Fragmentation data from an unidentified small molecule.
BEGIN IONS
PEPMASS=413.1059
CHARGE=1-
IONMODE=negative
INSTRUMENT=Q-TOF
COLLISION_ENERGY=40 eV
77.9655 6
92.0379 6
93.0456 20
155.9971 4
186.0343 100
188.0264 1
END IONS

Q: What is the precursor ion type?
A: [M+Cl]-
Q: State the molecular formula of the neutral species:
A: C17H22N4O4S
Q: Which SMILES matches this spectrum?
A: CNS(=O)(=O)c1ccc(NC(=O)NC(CCCO)c2ccccc2)nc1
